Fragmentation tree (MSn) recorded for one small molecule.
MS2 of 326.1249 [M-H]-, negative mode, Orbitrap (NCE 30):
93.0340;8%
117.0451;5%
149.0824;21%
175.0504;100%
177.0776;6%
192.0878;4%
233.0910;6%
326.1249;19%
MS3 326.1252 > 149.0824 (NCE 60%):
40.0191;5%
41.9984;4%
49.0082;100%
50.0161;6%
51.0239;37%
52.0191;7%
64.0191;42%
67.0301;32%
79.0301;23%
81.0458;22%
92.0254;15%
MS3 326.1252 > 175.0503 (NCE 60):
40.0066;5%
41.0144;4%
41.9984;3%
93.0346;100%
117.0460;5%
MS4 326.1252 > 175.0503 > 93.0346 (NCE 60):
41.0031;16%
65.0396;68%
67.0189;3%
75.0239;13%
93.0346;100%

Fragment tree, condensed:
C16H16N5O3- -(C9H7NO3)-> C7H9N4-
- Proposed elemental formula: C16H17N5O3
- Compound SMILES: CC(C)n1nccc1-c1nnc(NC(=O)COc2ccccc2)o1
